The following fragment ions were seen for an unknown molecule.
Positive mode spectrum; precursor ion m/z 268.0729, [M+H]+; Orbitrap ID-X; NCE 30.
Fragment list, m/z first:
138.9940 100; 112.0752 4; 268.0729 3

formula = C13H14ClNO3
smiles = O=C(O)C1CCN(C(=O)c2ccc(Cl)cc2)CC1
